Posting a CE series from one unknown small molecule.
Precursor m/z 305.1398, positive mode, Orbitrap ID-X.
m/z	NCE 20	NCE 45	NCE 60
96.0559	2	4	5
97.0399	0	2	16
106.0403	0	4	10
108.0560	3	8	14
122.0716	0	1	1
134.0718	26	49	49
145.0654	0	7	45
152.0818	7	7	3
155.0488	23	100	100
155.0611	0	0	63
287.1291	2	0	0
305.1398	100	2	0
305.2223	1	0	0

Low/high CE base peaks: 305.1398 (C18H17N4O+) / 155.0488 (C11H7O+).
Which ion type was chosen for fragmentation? [M+H]+. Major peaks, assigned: 155.0488 C11H7O+; 134.0718 C7H8N3+; 108.0560 C5H6N3+; 97.0399 C4H5N2O+. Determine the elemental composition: C18H16N4O. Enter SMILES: O=C(c1cccc2ccccc12)N1CC(Nc2ncccn2)C1.
